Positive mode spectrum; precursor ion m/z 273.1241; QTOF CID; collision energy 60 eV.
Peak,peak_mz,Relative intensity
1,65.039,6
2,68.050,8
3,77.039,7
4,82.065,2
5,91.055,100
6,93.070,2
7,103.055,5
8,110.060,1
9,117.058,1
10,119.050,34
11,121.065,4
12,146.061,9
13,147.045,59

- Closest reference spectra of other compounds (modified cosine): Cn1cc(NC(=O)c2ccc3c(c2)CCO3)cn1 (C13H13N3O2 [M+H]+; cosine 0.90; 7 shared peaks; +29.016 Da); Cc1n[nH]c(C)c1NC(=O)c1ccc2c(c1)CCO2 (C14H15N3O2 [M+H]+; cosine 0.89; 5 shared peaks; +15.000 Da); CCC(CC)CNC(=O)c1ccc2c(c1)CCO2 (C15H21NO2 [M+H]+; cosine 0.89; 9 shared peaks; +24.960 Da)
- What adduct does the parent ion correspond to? [M+H]+
- Formula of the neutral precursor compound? C15H16N2O3
- Formula, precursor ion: C15H17N2O3+
- Hallmark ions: 91.055 = benzyl/tropylium; 77.039 = phenyl
- Structure, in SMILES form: Cc1noc(C)c1CNC(=O)c1ccc2c(c1)CCO2
